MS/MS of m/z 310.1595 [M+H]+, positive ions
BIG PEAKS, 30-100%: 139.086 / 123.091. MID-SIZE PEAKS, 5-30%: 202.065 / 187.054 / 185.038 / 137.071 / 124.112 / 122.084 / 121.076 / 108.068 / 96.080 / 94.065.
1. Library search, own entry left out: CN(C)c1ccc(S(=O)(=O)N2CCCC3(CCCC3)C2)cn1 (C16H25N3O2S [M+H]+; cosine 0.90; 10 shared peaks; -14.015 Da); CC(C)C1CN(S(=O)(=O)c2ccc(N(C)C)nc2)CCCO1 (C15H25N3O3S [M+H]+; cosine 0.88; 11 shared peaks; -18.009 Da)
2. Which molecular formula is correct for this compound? C15H23N3O2S
3. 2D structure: N1(S(=O)(=O)c2ccc(N(C)C)nc2)CCCC1C1CCC1
4. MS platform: Orbitrap ID-X
5. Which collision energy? NCE 45%
